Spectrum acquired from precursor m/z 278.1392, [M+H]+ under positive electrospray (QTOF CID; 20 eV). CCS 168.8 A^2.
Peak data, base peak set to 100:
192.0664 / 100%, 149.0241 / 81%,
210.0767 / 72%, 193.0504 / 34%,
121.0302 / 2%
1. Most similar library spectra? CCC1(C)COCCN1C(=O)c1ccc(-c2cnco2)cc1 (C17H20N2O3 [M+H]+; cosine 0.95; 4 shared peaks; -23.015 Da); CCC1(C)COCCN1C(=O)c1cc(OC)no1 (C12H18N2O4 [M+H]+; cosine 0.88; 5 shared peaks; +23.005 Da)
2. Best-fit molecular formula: C15H19NO4
3. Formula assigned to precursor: C15H20NO4+
4. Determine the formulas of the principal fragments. 210.0767 C10H12NO4+, 192.0664 C10H10NO3+, 149.0241 C8H5O3+
5. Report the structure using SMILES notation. O=C(O)c1ccc(C(=O)NCCOC2CCCC2)cc1
6. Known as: 4-{[2-(cyclopentyloxy)ethyl]carbamoyl}benzoic acid
